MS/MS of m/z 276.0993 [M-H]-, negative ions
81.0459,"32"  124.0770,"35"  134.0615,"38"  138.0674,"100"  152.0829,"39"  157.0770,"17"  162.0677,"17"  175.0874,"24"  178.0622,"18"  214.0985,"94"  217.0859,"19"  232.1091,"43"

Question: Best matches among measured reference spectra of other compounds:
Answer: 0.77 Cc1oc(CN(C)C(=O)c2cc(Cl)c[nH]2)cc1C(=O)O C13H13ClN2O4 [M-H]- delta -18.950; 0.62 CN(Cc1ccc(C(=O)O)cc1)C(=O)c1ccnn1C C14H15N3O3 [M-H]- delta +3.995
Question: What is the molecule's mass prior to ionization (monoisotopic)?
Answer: 277.1063
Question: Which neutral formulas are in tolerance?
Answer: C13H15N3O4 (+1.2 ppm), C11H17F2N3OS (+1.9 ppm), C14H11N7 (-3.7 ppm), C16H14F3N (-4.5 ppm), C12H20ClNO4 (-5.4 ppm); 21 CHNOPSFCl formulas within 10 ppm
Question: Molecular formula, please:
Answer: C13H15N3O4
Question: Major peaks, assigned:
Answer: 232.1091 C12H14N3O2-, 214.0985 C12H12N3O-, 138.0674 C6H8N3O-
Question: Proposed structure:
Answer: N(C)(Cc1cc(C(=O)O)c(C)o1)C(=O)c1cc(C)[nH]n1
Question: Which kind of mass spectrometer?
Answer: Bruker timsTOF Pro 2
Question: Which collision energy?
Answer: 20 eV
Question: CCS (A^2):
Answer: 174.0
